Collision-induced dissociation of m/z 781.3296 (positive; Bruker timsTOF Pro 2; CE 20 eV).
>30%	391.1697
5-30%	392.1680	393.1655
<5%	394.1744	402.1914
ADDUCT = [2M+H]+
FORMULA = C20H24ClFN4O
FRAGMENTS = 391.1697 C20H25ClFN4O+
